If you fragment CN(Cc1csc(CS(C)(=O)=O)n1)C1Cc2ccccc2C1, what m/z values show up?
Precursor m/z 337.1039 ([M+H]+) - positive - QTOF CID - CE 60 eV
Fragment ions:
70.9959 [3.8%]
84.0037 [9.2%]
91.0550 [23.4%] <C7H7+>
110.0066 [86.6%] <C5H4NS+>
111.0144 [100.0%] <C5H5NS+>
115.0552 [51.3%] <C9H7+>
117.0706 [74.5%] <C9H9+>
189.9998 [3.3%] <C6H8NO2S2+>
